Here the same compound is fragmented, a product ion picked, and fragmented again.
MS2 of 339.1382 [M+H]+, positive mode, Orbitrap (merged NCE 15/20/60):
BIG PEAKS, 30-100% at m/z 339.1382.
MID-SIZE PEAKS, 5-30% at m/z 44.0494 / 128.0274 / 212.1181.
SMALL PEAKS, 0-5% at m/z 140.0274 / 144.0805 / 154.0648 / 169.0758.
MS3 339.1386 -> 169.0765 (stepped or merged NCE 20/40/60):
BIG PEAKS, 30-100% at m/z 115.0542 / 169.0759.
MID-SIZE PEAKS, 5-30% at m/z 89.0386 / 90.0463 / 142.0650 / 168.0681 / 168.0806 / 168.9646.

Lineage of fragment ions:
C17H19N6S+ -(C6H10N4S)-> C11H9N2+
Formula	C17H18N6S
Smiles	Cc1ccccc1-c1ccc(N2CCN(c3cnsn3)CC2)nn1
